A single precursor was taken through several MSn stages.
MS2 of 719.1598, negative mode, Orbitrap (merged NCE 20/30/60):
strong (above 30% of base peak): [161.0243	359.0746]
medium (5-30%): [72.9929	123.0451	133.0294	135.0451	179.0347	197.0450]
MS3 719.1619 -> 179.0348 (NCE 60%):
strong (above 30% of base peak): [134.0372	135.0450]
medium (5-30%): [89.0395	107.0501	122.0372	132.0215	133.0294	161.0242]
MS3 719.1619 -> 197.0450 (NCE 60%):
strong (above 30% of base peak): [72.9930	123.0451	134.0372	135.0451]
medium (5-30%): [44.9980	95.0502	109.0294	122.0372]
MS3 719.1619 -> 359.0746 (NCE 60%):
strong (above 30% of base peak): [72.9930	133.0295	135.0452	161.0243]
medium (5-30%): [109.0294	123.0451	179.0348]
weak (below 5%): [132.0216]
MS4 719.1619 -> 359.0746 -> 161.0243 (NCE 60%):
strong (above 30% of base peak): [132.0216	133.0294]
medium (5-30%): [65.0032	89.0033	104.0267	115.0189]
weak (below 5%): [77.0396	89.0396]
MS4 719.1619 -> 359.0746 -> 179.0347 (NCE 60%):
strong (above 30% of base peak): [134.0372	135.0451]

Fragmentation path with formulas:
C36H31O16- -(C27H24O12)-> C9H7O4-
C36H31O16- -(C27H22O11)-> C9H9O5-
C36H31O16- -(C18H16O8)-> C18H15O8- -(C9H10O5)-> C9H5O3-
C36H31O16- -(C18H16O8)-> C18H15O8- -(C9H8O4)-> C9H7O4-
adduct: [M-H]-
formula: C36H32O16
np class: Shikimates and Phenylpropanoids / Lignans
smiles: O=C(O)C(Cc1ccc(O)c(O)c1)OC(=O)C1C(C(=O)OC(Cc2ccc(O)c(O)c2)C(=O)O)C(c2ccc(O)c(O)c2)C1c1ccc(O)c(O)c1
name: Sagerinic acid
main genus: Salvia
